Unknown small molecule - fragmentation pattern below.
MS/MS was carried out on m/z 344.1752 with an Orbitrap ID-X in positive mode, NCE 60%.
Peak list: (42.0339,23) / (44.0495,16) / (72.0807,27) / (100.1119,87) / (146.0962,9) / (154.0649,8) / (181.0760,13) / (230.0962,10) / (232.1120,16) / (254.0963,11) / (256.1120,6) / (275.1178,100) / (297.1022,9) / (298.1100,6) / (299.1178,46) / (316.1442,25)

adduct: [M+H]+
precursor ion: C22H22N3O+
formula: C22H21N3O
rdbe: 14
class: Pyridines and derivatives / Phenylpyridines
groups: amide; primary amine; benzene ring; pyridine
name: AZD-26
smiles: NC(=O)c1cnc(-c2ccc(C3(N)CCC3)cc2)c(-c2ccccc2)c1
